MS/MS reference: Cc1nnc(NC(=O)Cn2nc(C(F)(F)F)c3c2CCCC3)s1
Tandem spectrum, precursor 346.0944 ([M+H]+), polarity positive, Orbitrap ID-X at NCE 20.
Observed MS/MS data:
Dominant (over 30%) | 116.028 [C3H6N3S+],231.074 [C10H10F3N2O+],346.095 [C13H15F3N5OS+]
Intermediate (5 to 30%) | 156.023 [C5H6N3OS+],203.080 [C9H10F3N2+],326.089 [C13H14F2N5OS+]
Minor (up to 5%) | 197.027,211.068 [C10H9F2N2O+],306.083 [C13H13FN5OS+]
